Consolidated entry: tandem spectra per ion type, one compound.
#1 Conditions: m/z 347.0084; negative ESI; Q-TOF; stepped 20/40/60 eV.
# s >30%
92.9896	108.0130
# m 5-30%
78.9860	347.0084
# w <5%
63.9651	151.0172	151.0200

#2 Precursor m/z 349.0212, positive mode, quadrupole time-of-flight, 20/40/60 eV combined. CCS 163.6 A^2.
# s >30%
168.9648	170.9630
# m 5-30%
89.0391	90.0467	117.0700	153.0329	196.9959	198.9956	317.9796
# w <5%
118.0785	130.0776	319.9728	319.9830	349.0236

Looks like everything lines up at 348.0157 from 347.0084 as [M-H]-, 348.0139 from 349.0212 as [M+H]+ neutral.
1. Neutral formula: C12H17BrN2O3S
2. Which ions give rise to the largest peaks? from the [M+H]+ precursor, 196.9959 C9H10Br+, 168.9648 C7H6Br+, 153.0329 C3H9N2O3S+, 117.0700 C9H9+, 90.0467 C7H6+
3. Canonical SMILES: CNS(=O)(=O)CC(=O)NC(C)Cc1ccccc1Br
4. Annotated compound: N-[1-(2-bromophenyl)propan-2-yl]-2-(methylsulfamoyl)acetamide
